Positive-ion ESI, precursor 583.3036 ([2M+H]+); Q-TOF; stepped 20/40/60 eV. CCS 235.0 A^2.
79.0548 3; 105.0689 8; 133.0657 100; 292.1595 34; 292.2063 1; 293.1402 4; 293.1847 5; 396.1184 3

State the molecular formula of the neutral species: C16H21NO4
Unsaturation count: 7
Putative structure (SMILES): Cc1cccc(C(=O)N(CC(=O)O)C2CCOCC2)c1C
